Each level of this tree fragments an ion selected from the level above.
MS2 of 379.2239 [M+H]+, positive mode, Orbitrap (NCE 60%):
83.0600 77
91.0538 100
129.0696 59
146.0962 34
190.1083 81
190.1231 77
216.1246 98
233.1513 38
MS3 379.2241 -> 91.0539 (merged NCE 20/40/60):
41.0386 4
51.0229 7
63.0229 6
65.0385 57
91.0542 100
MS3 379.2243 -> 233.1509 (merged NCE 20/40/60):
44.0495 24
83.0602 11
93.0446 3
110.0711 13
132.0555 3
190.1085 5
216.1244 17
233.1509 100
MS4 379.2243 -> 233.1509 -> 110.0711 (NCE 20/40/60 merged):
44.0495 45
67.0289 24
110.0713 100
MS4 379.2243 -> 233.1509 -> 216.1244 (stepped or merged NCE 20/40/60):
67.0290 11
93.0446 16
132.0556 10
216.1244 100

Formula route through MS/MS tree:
C21H27N6O+ -(C14H20N6O)-> C7H7+
C21H27N6O+ -(C10H10O)-> C11H17N6+ -(C6H9N3)-> C5H8N3+
C21H27N6O+ -(C10H10O)-> C11H17N6+ -(H3N)-> C11H14N5+
FORMULA	C21H26N6O
SMILES	Cc1nc(NCCNC(=O)CCCc2ccccc2)cc(-n2ccnc2C)n1
